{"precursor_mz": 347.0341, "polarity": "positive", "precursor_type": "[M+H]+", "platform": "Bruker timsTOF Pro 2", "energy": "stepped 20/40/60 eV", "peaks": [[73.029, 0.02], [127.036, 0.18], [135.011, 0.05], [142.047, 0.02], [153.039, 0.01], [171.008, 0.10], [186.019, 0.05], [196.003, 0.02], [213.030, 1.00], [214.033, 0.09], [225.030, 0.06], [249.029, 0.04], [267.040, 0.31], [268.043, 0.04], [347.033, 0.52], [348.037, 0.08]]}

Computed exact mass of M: 346.0257. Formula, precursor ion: C13H13F2N2O3S2+. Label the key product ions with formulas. 267.040 C12H9F2N2OS+; 249.029 C12H7F2N2S+; 135.011 C4H7O3S+. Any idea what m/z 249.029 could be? C12H7F2N2S+. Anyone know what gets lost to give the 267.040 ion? CH4O2S. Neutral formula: C13H12F2N2O3S2. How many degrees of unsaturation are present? 8. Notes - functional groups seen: amide, benzene ring, thiazole, aryl fluoride. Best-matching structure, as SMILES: CS(=O)(=O)CCC(=O)Nc1nc(-c2ccc(F)c(F)c2)cs1.
